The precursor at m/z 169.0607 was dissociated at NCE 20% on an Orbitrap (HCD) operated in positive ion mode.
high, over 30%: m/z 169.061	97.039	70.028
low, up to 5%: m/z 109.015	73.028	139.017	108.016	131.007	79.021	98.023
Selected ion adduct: [M+H]+. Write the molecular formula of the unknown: C7H8N2O3. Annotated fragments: 97.039 C4H5N2O+. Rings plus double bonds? 5. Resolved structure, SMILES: C(=O)(O)CCn1cnccc1=O. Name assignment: 3-(6-oxo-1,6-dihydropyrimidin-1-yl)propanoic acid.
